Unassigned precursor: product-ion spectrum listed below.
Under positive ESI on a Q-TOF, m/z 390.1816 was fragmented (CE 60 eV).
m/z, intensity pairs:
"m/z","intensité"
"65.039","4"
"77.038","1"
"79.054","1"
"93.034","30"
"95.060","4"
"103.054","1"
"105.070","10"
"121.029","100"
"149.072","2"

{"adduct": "[M+H]+", "formula": "C23H23N3O3", "smiles": "CC(Oc1ccc(C(=O)NCCC(=O)Nc2cccnc2)cc1)c1ccccc1"}
